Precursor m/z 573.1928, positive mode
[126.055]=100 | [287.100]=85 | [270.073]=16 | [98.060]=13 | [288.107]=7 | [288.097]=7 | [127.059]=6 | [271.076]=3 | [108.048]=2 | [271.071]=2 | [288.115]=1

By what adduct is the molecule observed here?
[2M+H]+
What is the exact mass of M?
286.0929
Assigned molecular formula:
C13H13F3N2O2
Major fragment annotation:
287.100 C13H14F3N2O2+, 126.055 C6H8NO2+, 98.060 C5H8NO+
Annotated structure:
O=C1CC(C(=O)Nc2cccc(C(F)(F)F)c2)CCN1
Any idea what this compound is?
2-oxo-N-[3-(trifluoromethyl)phenyl]piperidine-4-carboxamide
MS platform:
Bruker timsTOF Pro 2
Which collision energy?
40 eV
CCS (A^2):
212.6
